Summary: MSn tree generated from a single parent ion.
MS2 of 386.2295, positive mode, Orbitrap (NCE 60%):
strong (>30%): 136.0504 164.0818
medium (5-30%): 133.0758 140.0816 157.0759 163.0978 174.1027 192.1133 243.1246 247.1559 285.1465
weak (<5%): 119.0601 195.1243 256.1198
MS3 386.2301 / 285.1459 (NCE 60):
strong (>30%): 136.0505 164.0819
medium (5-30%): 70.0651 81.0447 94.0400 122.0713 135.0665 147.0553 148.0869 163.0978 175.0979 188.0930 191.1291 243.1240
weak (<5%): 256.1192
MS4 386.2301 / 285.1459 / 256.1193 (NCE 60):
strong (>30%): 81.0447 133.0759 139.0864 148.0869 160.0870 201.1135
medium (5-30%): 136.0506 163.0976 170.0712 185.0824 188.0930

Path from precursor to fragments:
C19H28N7O2+, minus C5H11NO gives C14H17N6O+, minus CH3N gives C13H14N5O+
Q: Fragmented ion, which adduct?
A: [M+H]+
Q: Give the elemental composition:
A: C19H27N7O2
Q: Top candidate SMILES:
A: Cc1nc(C(=O)N(C)C)nc(N2CCC(Nc3nccc(OCC)n3)C2)c1C
